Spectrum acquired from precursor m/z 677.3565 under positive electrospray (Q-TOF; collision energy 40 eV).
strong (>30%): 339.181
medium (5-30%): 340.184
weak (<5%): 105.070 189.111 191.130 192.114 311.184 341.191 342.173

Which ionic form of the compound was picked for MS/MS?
[2M+H]+
Neutral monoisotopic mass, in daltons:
338.1743
Empirical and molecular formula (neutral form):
C19H22N4O2
Formula, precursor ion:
C38H45N8O4+
What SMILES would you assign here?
Cc1ccccc1C1C(=O)NCCN1C(=O)c1cc(N(C)C)ccn1
Record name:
4-[4-(dimethylamino)pyridine-2-carbonyl]-3-(2-methylphenyl)piperazin-2-one
